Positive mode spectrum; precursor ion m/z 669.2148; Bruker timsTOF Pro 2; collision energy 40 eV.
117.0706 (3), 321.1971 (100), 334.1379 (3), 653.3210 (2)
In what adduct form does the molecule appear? [2M+Na]+
Anyone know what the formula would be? C17H16F3NO2
Compound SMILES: c1cc(C(F)(F)F)ccc1CNC(=O)c1ccccc1OCC
